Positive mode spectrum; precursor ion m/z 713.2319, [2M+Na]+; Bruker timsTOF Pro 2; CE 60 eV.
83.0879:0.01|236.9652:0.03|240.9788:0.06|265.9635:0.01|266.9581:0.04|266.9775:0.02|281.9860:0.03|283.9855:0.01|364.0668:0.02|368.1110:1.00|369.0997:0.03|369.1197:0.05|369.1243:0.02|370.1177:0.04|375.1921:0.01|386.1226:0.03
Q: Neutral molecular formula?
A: C16H21F2NO3S
Q: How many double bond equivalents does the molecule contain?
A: 6
Q: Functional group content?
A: amide; sulfone; benzene ring; aryl fluoride; long alkyl chain
Q: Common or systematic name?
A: N-cyclooctyl-2,6-difluoro-3-methanesulfonylbenzamide
Q: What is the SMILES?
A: c1(S(C)(=O)=O)ccc(F)c(C(=O)NC2CCCCCCC2)c1F
